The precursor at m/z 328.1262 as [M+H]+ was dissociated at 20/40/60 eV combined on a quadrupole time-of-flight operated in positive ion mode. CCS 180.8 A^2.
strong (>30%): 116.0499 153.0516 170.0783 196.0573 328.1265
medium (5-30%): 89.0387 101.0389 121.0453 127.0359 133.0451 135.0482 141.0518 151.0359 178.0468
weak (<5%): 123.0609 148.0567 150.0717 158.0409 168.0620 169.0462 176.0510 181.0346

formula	C18H15F2N3O
smiles	N#Cc1cccc(CNC(=O)N2CCc3c(F)ccc(F)c3C2)c1
